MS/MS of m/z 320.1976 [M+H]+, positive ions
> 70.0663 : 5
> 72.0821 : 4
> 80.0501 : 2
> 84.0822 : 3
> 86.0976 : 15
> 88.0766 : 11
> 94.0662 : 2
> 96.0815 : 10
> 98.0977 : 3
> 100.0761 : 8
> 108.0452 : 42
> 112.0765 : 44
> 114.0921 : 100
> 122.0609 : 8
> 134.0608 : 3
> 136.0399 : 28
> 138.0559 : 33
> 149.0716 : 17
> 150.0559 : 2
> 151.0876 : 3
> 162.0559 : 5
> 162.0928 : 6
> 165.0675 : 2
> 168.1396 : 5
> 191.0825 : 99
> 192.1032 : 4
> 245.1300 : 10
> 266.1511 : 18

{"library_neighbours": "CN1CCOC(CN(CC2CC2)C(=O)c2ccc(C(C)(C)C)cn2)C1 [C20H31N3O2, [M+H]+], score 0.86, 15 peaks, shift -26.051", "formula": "C17H25N3O3", "smiles": "Cc1cc(O)nc(C(=O)N(CC2CC2)CC2CN(C)CCO2)c1", "instrument": "Bruker timsTOF Pro 2", "collision_energy": "40 eV", "ccs": "176.5"}
